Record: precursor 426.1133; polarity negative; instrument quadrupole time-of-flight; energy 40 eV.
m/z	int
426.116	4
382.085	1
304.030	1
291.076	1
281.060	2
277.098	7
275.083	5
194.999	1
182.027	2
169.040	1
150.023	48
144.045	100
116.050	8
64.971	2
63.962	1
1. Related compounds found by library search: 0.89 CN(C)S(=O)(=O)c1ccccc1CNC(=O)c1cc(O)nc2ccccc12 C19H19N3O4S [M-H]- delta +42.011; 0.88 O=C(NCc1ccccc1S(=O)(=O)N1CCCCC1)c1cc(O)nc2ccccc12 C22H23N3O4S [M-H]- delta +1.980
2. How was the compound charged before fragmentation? [M-H]-
3. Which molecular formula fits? C21H21N3O5S
4. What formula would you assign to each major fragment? 277.098 C17H13N2O2-; 275.083 C17H11N2O2-; 150.023 C4H8NO3S-; 144.045 C9H6NO-; 116.050 C8H6N-
5. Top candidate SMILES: O=C(NCc1ccccc1S(=O)(=O)N1CCOCC1)c1cc(O)nc2ccccc12
